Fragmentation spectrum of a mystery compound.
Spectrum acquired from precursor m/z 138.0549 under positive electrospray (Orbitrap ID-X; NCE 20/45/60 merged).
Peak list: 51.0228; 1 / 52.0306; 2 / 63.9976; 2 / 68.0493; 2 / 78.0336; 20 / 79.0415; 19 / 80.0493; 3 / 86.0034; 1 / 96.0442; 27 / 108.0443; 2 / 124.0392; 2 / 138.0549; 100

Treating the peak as [M+H]+ leaves a neutral of 138.0549 - 1.0073 = 137.0476 Da.
With 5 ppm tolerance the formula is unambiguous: C7H7NO2 (-0.4 ppm, RDBE 5).
Reading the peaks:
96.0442 C5H6NO+, loss of C2H2O
79.0415 C5H5N+, loss of C2H3O2
78.0336 C5H4N+, loss of C2H4O2
Fragment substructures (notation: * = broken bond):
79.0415 *c1cccnc1
78.0336 *c1cccnc1
Compound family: Pyridinecarboxylic acids and derivatives
Which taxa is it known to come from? Annona muricata
The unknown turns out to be Methyl nicotinate; its formula is C7H7NO2 and its SMILES is COC(=O)c1cccnc1.
